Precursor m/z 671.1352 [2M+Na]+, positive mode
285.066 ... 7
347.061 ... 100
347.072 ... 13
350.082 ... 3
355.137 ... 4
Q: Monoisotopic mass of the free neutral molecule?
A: 324.0744
Q: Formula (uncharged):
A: C15H14F2N2O2S
Q: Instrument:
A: Bruker timsTOF Pro 2
Q: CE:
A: 20/40 eV combined
Q: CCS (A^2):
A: 239.8
